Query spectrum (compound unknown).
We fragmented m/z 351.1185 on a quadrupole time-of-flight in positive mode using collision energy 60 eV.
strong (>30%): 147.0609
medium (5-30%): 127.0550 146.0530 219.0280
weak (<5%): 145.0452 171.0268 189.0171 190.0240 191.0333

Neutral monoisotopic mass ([M+H]+): 351.1185 - 1.0073 = 350.1112 Da
Formula: C17H19FN2O3S, +3.4 ppm, RDBE 9 (one of 102 candidates at 10 ppm).
My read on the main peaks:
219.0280 C12H8FOS+, loss of C5H12N2O2
191.0333 C11H8FS+, loss of C6H12N2O3
Assign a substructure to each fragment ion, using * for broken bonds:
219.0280 *C(=O)c1cc(C)c(-c2ccc(F)cc2)s1
191.0333 *c1cc(C)c(-c2ccc(F)cc2)s1
Spectrum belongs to ethyl N-(2-{[5-(4-fluorophenyl)-4-methylthiophen-2-yl]formamido}ethyl)carbamate (C17H19FN2O3S); structure given as CCOC(=O)NCCNC(=O)c1cc(C)c(-c2ccc(F)cc2)s1.
